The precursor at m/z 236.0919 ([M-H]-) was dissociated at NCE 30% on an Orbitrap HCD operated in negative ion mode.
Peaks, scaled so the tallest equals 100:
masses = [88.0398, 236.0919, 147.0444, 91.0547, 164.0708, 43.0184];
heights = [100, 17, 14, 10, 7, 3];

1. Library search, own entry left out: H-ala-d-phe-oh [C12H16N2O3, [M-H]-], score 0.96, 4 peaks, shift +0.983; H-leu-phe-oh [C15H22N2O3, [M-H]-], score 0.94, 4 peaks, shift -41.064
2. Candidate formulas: C7H16ClN5O2 (-0.3 ppm), C6H16N5O3P (+0.4 ppm), C13H16FNS (+1.8 ppm), C10H17F2NOS (-3.0 ppm), C12H15NO4 (-3.9 ppm)
3. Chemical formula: C12H15NO4
4. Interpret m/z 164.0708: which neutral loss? C3H4O2
5. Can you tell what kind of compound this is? Organic acids and derivatives / Carboxylic acids and derivatives
6. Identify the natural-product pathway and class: Amino acids and Peptides > Small peptides
7. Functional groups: carboxylic acid, amide, alcohol, benzene ring
8. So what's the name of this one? N-lactoyl-phenylalanine
9. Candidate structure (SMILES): c1ccc(CC(NC(=O)C(C)O)C(=O)O)cc1
10. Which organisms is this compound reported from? Mus musculus, Homo sapiens, Equus ferus, Equus caballus
